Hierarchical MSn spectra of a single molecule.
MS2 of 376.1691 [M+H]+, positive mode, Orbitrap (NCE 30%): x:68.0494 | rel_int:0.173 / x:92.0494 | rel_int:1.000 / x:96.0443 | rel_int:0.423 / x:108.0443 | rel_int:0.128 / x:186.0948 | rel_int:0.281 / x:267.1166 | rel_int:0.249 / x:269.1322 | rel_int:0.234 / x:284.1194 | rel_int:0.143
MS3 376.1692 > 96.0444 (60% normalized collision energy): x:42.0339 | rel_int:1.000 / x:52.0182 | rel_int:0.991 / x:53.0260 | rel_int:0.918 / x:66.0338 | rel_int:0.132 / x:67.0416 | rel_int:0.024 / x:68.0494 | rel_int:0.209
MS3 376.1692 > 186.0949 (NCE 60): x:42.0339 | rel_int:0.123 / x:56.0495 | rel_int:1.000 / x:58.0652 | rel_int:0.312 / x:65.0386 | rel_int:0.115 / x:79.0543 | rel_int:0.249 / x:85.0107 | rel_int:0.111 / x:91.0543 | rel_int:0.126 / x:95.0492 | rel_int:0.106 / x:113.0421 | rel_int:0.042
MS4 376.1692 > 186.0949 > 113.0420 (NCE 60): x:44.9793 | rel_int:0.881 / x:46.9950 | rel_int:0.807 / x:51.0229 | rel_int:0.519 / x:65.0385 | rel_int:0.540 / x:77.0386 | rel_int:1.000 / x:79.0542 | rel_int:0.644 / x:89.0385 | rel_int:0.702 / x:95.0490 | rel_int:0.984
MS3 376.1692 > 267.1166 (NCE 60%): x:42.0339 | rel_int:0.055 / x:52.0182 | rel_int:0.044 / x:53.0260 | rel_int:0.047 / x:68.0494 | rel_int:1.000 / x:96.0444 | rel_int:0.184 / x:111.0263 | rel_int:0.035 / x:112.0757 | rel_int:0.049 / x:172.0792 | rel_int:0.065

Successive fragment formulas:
C19H26N3O3S+ -(C14H20N2O2S)-> C5H6NO+
C19H26N3O3S+ -(C6H7NO)-> C13H19N2O2S+
Q: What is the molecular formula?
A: C19H25N3O3S
Q: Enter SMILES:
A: Cc1nocc1CN1CCOC2(CCS(=O)(=Nc3ccccc3)CC2)C1
